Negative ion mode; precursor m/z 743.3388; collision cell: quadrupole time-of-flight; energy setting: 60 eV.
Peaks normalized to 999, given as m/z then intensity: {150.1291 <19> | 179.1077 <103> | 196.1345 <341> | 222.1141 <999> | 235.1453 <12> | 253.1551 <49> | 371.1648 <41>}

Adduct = [2M-H]-
Formula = C17H28N2O5S
Fragments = 371.1648 C17H27N2O5S-, 253.1551 C13H21N2O3-, 222.1141 C12H16NO3-, 196.1345 C11H18NO2-, 179.1077 C11H15O2-
Smiles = CN(C(=O)NC(C(=O)O)C(C1CCC1)C1CCC1)C1CCS(=O)(=O)C1
